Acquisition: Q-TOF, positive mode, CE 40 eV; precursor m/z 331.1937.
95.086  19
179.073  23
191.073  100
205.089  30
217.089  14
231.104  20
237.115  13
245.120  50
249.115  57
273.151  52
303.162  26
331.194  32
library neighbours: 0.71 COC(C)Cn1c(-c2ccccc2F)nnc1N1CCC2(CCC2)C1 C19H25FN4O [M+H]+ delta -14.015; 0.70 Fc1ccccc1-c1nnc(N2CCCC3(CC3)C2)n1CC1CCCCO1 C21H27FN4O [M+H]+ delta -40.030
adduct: [M+H]+
candidate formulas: C15H24F2N4O2 (-0.9 ppm), C18H23FN4O (+2.5 ppm), C14H28F2O6 (+3.1 ppm); 29 CHNOPSFCl formulas within 10 ppm
formula: C18H23FN4O
smiles: c1(-c2nnc(N3CCCC4(CC4)C3)n2CCOC)ccccc1F
name: 5-[5-(2-fluorophenyl)-4-(2-methoxyethyl)-4H-1,2,4-triazol-3-yl]-5-azaspiro[2.5]octane
